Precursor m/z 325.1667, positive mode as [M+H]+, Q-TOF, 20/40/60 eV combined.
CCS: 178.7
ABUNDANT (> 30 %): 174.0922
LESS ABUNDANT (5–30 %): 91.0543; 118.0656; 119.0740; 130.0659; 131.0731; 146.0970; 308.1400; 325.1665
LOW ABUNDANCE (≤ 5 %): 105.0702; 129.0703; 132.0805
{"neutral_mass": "324.1586", "precursor_ion": "C18H21N4O2+", "fragments": "308.1400 C18H18N3O2+, 174.0922 C11H12NO+, 146.0970 C10H12N+, 118.0656 C8H8N+, 91.0543 C7H7+", "neutral_losses": "H3N (ammonia) to 308.1400", "diagnostic_ions": "91.0543 = benzyl/tropylium", "formula": "C18H20N4O2", "rdbe": "11", "groups": "amide; lactam; benzene ring; pyrazole", "smiles": "O=C(NCc1cccc(N2CCCC2=O)c1)c1cc(C2CC2)[nH]n1"}
